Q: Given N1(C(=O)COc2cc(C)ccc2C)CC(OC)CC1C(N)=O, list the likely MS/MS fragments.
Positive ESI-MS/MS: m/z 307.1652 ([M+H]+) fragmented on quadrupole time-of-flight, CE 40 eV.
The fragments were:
|m/e|intensity|Ion|
|:-:|:-:|:-:|
|135.081|100|C9H11O+|
|105.070|83|C8H9+|
|100.076|11|C5H10NO+|
|159.080|9||
|107.087|8|C8H11+|
|79.055|7|C6H7+|
|68.050|6|C4H6N+|
|77.038|6|C6H5+|
